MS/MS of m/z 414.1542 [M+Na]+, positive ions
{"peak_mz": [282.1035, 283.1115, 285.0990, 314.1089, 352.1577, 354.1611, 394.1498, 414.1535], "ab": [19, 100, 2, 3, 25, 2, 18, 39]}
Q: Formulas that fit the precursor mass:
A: C18H30FNO3S2 (-0.3 ppm), C19H23F2N5S (+1.9 ppm), C13H31ClN3O6P (+2.8 ppm), C13H25F4N5O2S (-3.9 ppm), C18H22F5N3O (-8.5 ppm); 98 CHNOPSFCl formulas within 10 ppm
Q: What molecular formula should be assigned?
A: C19H23F2N5S
Q: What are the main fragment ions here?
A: 394.1498 C19H22FN5NaS+; 283.1115 C14H18N3NaS+; 282.1035 C14H17N3NaS+
Q: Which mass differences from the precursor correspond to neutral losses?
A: FH (hydrogen fluoride) to 394.1498
Q: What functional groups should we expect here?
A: thioether; benzene ring; imidazole
Q: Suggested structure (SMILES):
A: CCn1c(SCc2nccn2C(F)F)nnc1-c1ccc(C(C)(C)C)cc1
Q: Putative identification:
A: 3-(4-tert-butylphenyl)-5-({[1-(difluoromethyl)-1H-imidazol-2-yl]methyl}sulfanyl)-4-ethyl-4H-1,2,4-triazole
Q: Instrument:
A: Bruker timsTOF Pro 2
Q: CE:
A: 40 eV
Q: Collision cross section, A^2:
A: 207.4
